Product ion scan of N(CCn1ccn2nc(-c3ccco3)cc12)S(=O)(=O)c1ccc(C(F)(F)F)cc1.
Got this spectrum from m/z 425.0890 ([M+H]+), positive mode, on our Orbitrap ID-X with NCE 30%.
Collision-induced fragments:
215.0927 / 1.000 C11H11N4O+
216.1005 / 0.369
122.0711 / 0.146 C6H8N3+
147.0664 / 0.143 C7H7N4+
425.0886 / 0.123 C18H16F3N4O3S+
187.0978 / 0.100 C10H11N4+
330.0516 / 0.064
174.0662 / 0.046 C9H8N3O+
